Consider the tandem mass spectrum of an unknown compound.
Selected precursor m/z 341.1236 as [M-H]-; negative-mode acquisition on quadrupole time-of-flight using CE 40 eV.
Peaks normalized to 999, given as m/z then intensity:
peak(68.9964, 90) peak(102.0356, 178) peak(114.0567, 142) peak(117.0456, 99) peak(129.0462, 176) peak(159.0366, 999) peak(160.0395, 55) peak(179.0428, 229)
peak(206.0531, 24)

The [M-H]- assignment implies a neutral mass of 341.1236 + 1.0073 = 342.1309 Da.
Elemental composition C15H17F3N4O2 (+1.5 ppm, RDBE 8), picked from 68 formulas within 10 ppm.
Product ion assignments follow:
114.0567 C5H8NO2-, loss of C10H8F3N3
68.9964 CF3-, loss of C14H16N4O2
Likely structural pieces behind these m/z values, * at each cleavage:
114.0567 *C(=O)NC(C)(C)CO
68.9964 *C(F)(F)F
Compound: CC(C)(CO)NC(=O)Nc1cnn(-c2ccccc2)c1C(F)(F)F; Formula: C15H17F3N4O2
